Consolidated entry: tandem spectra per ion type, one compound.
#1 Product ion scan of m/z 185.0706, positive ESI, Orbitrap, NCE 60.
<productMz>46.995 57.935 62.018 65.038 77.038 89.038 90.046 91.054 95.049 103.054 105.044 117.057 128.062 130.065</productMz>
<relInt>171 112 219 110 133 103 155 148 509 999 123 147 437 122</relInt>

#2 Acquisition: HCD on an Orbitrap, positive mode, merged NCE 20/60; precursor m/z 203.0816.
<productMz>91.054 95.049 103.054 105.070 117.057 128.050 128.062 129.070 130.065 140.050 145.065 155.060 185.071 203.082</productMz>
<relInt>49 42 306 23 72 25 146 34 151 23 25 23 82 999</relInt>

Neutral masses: 202.0739 from 185.0706 as [M+H-H2O]+, 202.0743 from 203.0816 as [M+H]+.
1. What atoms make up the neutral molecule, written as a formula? C11H10N2O2
2. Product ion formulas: from the [M+H]+ precursor, 185.071 C11H9N2O+; 91.054 C7H7+
3. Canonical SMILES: O=C(O)c1cc(-c2ccccc2C)n[nH]1
